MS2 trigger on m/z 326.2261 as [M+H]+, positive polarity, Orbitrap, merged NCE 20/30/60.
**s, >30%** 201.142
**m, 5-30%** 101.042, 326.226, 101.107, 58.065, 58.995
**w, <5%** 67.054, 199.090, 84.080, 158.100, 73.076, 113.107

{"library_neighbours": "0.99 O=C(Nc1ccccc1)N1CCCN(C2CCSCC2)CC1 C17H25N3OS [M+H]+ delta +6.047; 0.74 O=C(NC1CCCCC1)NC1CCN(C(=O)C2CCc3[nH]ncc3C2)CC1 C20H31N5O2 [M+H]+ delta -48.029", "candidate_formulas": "C17H31N3OS (+0.1 ppm), C16H33ClFNO2 (+1.3 ppm), C15H33FNO3P (+1.9 ppm), C14H29F2N3O3 (+3.5 ppm); 8 CHNOPSFCl formulas within 5 ppm", "formula": "C17H31N3OS", "fragments": "201.142 C10H21N2S+, 101.107 C5H13N2+, 101.042 C5H9S+", "smiles": "O=C(NC1CCCCC1)N1CCCN(C2CCSCC2)CC1"}
